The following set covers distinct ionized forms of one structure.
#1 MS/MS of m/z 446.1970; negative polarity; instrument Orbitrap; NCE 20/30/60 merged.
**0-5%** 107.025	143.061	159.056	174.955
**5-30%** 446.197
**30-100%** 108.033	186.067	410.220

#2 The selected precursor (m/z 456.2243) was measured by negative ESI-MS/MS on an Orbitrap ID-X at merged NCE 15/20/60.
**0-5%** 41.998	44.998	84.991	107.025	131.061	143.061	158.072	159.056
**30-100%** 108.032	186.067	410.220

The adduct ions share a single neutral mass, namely 411.2276 from 446.1970 as [M+Cl]-; 411.2261 from 456.2243 as [M+HCOO]-.
FORMULA: C22H29N5O3
FRAGMENTS: from the [M+HCOO]- precursor, 410.220 C22H28N5O3-; 186.067 C10H8N3O-; 159.056 C9H7N2O-
SMILES: CCC(CC)C(=O)N1CCC(NC(=O)Nc2ccc(Oc3cccnc3)nc2)CC1
